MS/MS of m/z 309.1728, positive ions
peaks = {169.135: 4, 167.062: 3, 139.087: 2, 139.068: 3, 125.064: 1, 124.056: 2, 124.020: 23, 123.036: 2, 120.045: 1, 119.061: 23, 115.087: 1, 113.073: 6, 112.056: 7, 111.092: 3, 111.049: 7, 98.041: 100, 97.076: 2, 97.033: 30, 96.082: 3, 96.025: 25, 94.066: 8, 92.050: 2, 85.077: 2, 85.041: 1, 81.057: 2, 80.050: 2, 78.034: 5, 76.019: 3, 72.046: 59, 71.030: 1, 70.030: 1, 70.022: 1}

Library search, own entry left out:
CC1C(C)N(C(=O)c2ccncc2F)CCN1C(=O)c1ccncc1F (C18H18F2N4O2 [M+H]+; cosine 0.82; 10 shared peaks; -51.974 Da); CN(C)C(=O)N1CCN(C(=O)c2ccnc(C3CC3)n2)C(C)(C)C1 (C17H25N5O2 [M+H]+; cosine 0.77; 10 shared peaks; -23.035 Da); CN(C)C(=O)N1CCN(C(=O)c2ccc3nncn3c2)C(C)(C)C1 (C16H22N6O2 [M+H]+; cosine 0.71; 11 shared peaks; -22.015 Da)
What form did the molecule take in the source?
[M+H]+
Based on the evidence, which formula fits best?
C15H21FN4O2
Report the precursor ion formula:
C15H22FN4O2+
Peak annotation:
124.020 C6H3FNO+; 98.041 C5H5FN+; 97.033 C5H4FN+; 96.025 C5H3FN+; 72.046 C3H6NO+
Substructures:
amide, urea, pyridine, piperazine, aryl fluoride
Tentative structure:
CN(C)C(=O)N1CCN(C(=O)c2ccncc2F)C(C)(C)C1
Instrument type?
Bruker timsTOF Pro 2
CE:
60 eV
CCS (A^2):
173.6
